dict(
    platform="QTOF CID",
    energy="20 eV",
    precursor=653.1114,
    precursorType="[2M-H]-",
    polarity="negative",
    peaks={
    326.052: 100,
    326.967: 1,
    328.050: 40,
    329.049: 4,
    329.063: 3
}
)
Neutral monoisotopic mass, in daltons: 327.0582
Deduce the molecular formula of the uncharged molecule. C13H18BrN3O2
